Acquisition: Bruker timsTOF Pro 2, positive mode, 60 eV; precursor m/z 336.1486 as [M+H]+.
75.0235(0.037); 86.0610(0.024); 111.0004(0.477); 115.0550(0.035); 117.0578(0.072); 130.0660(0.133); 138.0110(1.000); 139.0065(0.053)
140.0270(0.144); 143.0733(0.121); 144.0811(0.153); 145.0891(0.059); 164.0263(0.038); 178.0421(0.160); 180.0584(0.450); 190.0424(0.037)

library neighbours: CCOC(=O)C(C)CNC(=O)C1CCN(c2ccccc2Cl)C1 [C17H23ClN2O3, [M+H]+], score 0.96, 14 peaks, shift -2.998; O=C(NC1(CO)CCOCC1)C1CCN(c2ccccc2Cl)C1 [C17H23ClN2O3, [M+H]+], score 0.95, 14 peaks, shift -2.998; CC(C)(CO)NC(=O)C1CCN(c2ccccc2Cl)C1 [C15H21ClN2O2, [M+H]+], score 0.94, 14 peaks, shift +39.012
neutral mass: 335.1401
formula: C17H22ClN3O2
precursor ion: C17H23ClN3O2+
fragments: 180.0584 C10H11ClN+, 178.0421 C10H9ClN+, 144.0811 C10H10N+, 138.0110 C7H5ClN+, 111.0004 C6H4Cl+
smiles: c1(N2CCC(C(=O)N3CC(NC4COC4)C3)C2)ccccc1Cl
name: 1-[1-(2-chlorophenyl)pyrrolidine-3-carbonyl]-N-(oxetan-3-yl)azetidin-3-amine
